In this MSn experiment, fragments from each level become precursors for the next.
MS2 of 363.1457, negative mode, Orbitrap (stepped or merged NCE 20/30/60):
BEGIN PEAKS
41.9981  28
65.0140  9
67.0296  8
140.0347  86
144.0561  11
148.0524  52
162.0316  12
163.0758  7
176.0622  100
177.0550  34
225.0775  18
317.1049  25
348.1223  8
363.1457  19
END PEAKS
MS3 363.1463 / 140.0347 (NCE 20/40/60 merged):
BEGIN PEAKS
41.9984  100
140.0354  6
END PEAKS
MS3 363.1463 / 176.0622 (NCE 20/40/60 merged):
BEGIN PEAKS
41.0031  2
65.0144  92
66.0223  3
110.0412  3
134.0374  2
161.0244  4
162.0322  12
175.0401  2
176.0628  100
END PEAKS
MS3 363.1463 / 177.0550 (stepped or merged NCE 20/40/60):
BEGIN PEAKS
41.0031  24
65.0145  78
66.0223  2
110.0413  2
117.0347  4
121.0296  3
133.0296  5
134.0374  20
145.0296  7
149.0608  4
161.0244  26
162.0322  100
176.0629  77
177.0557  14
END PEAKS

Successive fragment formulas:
C20H19N4O3-, minus C10H10N4 gives C10H9O3-
ADDUCT	[M-H]-
FORMULA	C20H20N4O3
SMILES	COc1ccc2c(c1)CC(C(=O)NCc1ccnc(-n3ccnc3)c1)CO2
